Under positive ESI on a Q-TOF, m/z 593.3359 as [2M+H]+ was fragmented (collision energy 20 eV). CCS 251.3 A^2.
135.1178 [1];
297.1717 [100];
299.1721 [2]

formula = C17H20N4O
fragments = 297.1717 C17H21N4O+
rdbe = 10
smiles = O=C(NC12CC3CC(CC(C3)C1)C2)c1cnn2cccnc12
